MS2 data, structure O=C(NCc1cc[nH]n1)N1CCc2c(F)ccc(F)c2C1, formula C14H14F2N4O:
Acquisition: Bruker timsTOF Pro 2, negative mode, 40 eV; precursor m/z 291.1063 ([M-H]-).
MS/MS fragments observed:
+++ above 30% of base peak: 96.0571
++ 5-30%: 67.0308, 94.0422, 113.0198, 122.0349, 148.0572
+ below 5%: 93.0152, 139.0360
